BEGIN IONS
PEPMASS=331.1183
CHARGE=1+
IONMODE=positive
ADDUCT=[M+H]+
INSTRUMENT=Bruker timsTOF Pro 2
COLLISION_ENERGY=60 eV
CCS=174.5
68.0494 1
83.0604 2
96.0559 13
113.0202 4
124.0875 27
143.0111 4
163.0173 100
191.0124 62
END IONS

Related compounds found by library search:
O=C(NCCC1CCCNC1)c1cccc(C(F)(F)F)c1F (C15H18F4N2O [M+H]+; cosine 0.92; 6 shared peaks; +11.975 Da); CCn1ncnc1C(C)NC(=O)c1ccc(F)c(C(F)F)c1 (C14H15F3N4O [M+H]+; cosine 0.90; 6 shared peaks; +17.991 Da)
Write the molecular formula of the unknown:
C14H14F4N4O
Identify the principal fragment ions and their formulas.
191.0124 C8H3F4O+; 124.0875 C6H10N3+; 96.0559 C4H6N3+
What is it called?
2-fluoro-N-[3-(5-methyl-1H-1,2,4-triazol-3-yl)propyl]-3-(trifluoromethyl)benzamide
Write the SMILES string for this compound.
Cc1nc(CCCNC(=O)c2cccc(C(F)(F)F)c2F)n[nH]1
